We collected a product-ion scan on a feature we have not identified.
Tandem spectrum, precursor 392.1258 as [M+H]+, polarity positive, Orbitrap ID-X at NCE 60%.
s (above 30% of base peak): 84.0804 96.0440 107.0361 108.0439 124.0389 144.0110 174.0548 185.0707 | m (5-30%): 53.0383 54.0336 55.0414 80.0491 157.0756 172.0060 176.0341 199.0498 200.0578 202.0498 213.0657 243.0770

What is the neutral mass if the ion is [M+H]+? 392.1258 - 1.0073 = 391.1185 Da.
formula_candidates=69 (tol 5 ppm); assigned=C18H21N3O5S; error=-4.3 ppm; rdbe=10
Breaking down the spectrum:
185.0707 C11H9N2O+, loss of C7H13NO4S
172.0060 C6H6NO3S+, loss of C12H16N2O2
144.0110 C5H6NO2S+, loss of C13H16N2O3
124.0389 C6H6NO2+, loss of C12H16N2O3S
108.0439 C6H6NO+, loss of C12H16N2O4S
107.0361 C6H5NO+, loss of C12H17N2O4S
96.0440 C5H6NO+, loss of C13H16N2O4S
84.0804 C5H10N+, loss of C13H12N2O5S; tetrahydropyridinium (piperidine type)
80.0491 C5H6N+, loss of C13H16N2O5S
ID: Cn1cc(S(=O)(=O)N2CCCCC2)cc1C(=O)Nc1ccc2c(c1)OCO2  FORMULA: C18H21N3O5S
